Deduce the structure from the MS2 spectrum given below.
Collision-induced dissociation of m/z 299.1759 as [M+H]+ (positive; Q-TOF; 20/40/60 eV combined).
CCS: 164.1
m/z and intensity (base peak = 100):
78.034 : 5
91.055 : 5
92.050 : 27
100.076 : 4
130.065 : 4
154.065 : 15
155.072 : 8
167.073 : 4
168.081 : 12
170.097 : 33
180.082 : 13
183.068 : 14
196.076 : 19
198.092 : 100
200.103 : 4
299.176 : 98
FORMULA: C18H22N2O2
SMILES: OCC1CCCN1Cc1cccc(OCc2ccccn2)c1
NAME: [1-({3-[(pyridin-2-yl)methoxy]phenyl}methyl)pyrrolidin-2-yl]methanol
